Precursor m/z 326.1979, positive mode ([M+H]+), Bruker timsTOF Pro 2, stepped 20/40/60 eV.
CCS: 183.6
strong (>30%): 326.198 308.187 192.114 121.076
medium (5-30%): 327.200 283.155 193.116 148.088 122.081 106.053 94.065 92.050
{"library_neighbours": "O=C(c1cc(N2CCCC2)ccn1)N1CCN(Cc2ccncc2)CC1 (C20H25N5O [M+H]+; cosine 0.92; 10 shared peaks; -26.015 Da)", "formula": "C18H23N5O", "smiles": "CN(C)c1ccnc(C(=O)N2CCN(Cc3cccnc3)CC2)c1"}
